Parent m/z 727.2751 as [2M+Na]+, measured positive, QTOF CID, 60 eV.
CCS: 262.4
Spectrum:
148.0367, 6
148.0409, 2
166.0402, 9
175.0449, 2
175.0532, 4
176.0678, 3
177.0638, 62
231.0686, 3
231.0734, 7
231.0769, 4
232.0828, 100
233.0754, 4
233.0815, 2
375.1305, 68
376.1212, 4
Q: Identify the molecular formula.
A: C20H20N2O4
Q: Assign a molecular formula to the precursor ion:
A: C40H40N4NaO8+
Q: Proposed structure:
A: CC(Oc1cccc2ccccc12)C(=O)N1CC(c2cc(CO)on2)C1
